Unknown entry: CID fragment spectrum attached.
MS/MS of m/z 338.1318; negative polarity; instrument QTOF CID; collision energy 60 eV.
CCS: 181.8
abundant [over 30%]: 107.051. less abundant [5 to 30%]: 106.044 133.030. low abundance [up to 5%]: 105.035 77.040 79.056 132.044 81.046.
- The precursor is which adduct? [M-H]-
- Monoisotopic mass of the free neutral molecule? 339.1383
- Formula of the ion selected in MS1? C19H17FN3O2-
- What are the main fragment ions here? 133.030 C8H5O2-
- Calculated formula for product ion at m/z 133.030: C8H5O2-
- Which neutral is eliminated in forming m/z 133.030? C11H12FN3
- Predicted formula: C19H18FN3O2
- Rings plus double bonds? 12
- What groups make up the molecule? amide, phenol, benzene ring, pyrazole, aryl fluoride
- Top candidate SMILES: Fc1ccc(-n2ccc(CCNC(=O)Cc3ccccc3O)n2)cc1
- Compound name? N-{2-[1-(4-fluorophenyl)-1H-pyrazol-3-yl]ethyl}-2-(2-hydroxyphenyl)acetamide
